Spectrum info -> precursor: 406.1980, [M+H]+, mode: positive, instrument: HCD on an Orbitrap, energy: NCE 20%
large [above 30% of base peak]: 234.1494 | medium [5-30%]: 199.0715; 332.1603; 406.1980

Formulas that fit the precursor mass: C14H33Cl2N5O4 (-0.6 ppm), C26H25F2NO (+0.7 ppm), C16H34F2NO4PS (-1.7 ppm), C20H27N3O6 (+1.8 ppm); 54 CHNOPSFCl formulas within 5 ppm. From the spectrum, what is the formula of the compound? C20H27N3O6. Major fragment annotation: 332.1603 C17H22N3O4+; 234.1494 C14H20NO2+; 199.0715 C8H11N2O4+. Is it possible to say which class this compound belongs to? Organic acids and derivatives > Carboxylic acids and derivatives > Amino acids, peptides, and analogues. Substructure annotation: carboxylic acid, ester, amide, imide, secondary amine, urea, benzene ring. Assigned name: imidapril. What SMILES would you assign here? CCOC(=O)C(CCc1ccccc1)NC(C)C(=O)N1C(=O)N(C)CC1C(=O)O.
